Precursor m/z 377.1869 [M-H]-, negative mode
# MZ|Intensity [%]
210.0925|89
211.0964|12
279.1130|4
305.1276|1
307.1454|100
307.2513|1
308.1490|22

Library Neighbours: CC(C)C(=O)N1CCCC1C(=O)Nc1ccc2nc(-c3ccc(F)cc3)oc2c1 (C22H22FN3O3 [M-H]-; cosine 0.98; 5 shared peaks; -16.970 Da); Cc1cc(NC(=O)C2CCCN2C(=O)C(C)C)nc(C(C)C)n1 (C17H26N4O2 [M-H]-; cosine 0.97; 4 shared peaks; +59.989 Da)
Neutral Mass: 378.1943
Candidate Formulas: C23H26N2O3 (-0.4 ppm), C10H29Cl2FN10 (+1.1 ppm), C11H26F4N8S (+1.2 ppm), C17H31ClF4O2 (-1.8 ppm); 63 CHNOPSFCl formulas within 10 ppm
Formula: C23H26N2O3
Precursor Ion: C23H25N2O3-
Fragments: 307.1454 C19H19N2O2-, 279.1130 C17H15N2O2-, 210.0925 C14H12NO-
Name: 1-butanoyl-N-[3-(2,3-dihydro-1-benzofuran-5-yl)phenyl]pyrrolidine-2-carboxamide
Smiles: CCCC(=O)N1CCCC1C(=O)Nc1cccc(-c2ccc3c(c2)CCO3)c1
Instrument: Bruker timsTOF Pro 2
Collision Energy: 40 eV
Ccs: 204.3
